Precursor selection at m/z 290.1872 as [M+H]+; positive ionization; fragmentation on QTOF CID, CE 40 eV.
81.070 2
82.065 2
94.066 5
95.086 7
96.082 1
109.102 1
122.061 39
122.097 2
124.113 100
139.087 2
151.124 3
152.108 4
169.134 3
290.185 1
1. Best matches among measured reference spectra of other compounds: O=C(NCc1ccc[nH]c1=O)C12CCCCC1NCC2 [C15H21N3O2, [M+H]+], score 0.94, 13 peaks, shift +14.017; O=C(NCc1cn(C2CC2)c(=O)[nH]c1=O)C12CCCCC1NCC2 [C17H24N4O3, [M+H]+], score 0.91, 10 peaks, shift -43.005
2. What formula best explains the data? C16H23N3O2
3. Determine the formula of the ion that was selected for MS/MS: C16H24N3O2+
4. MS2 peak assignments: 124.113 C8H14N+, 122.061 C7H8NO+, 95.086 C7H11+
5. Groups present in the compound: amide, secondary amine, pyridine, pyrrolidine
6. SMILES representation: Cc1c[nH]c(=O)c(CNC(=O)C23CCCCC2NCC3)c1
7. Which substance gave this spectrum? rac-(3aR,7aS)-N-[(5-methyl-2-oxo-1,2-dihydropyridin-3-yl)methyl]-octahydro-1H-indole-3a-carboxamide
